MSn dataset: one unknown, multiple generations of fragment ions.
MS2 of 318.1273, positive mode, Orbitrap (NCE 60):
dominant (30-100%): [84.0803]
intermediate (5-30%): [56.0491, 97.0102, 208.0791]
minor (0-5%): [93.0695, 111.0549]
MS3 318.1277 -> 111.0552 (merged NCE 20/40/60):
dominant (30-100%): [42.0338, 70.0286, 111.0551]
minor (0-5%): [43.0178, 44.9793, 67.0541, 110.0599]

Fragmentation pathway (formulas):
C16H20N3O2S+ -(C11H13NOS)-> C5H7N2O+
Q: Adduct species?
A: [M+H]+
Q: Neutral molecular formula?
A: C16H19N3O2S
Q: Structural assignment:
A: Cc1nccc(OC2CCCN(C(=O)Cc3ccsc3)C2)n1
